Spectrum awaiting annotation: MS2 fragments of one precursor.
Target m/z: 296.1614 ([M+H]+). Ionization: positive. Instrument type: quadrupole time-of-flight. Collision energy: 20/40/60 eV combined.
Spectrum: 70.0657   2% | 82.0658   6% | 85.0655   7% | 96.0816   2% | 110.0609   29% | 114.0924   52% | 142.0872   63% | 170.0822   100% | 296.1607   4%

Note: [M+H]+ assumed; M = 296.1614 - 1.0073 = 295.1541 Da.
Even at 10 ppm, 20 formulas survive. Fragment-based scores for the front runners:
C14H21N3O4 +3.1 ppm, 100%
C12H23F2N3OS +3.8 ppm, 76%
C9H22ClN7O2 +6.0 ppm, 89%
C8H22N7O3P +6.6 ppm, 100%
C9H19F2N7O2 -9.2 ppm, 100%
Equal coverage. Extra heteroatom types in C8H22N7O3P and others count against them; C14H21N3O4 stands (+3.1 ppm, RDBE 6).
Can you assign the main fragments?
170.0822 C8H12NO3+, loss of C6H10N2O
142.0872 C7H12NO2+, loss of C7H10N2O2
114.0924 C6H12NO+, loss of C8H10N2O3
110.0609 C6H8NO+, loss of C8H14N2O3
85.0655 C5H9O+, loss of C9H13N3O3
82.0658 C5H8N+, loss of C9H14N2O4
Parts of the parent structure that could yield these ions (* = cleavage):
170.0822 *C(=O)CN1CCCCC(O)C1=O
142.0872 *CN1CCCCC(O)C1=O
110.0609 *Cc1cnc(CC)o1
85.0655 *CCCCC(*)O
Record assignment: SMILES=CCc1ncc(CNC(=O)CN2CCCCC(O)C2=O)o1; formula=C14H21N3O4
Why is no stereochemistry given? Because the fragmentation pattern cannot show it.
